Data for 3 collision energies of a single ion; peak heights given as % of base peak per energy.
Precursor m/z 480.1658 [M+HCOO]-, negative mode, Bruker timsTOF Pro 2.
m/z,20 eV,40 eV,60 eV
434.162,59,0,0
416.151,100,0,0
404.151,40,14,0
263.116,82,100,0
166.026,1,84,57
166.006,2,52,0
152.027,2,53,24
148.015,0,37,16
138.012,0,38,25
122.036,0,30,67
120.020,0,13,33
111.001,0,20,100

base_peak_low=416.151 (C20H23ClN5O3-); base_peak_high=111.001 (C6H4Cl-)
Give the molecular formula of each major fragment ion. 434.162 C20H25ClN5O4-, 416.151 C20H23ClN5O3-, 404.151 C19H23ClN5O3-, 263.116 C12H15N4O3-, 166.006 C8H5ClNO-, 152.027 C8H7ClN-, 148.015 C6H2N3O2-, 138.012 C7H5ClN-. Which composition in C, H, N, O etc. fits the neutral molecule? C20H26ClN5O4. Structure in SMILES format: c1cc(C(CO)NC(=O)Nc2cnn(CC(=O)N3CC(C)OC(C)C3)c2)ccc1Cl.
